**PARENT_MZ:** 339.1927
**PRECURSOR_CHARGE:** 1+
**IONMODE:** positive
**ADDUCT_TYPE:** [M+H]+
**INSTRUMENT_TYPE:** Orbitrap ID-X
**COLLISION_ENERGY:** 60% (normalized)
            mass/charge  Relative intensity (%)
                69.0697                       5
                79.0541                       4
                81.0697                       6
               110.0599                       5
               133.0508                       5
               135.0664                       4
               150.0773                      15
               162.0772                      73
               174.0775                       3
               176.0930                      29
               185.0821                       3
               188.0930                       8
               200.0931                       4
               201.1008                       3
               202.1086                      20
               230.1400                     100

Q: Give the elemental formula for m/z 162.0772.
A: C7H8N5+
Q: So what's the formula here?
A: C18H22N6O
Q: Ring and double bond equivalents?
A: 11
Q: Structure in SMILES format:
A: Cn1cnc2c(N3CCC(COc4ccncc4C)CC3)ncnc21
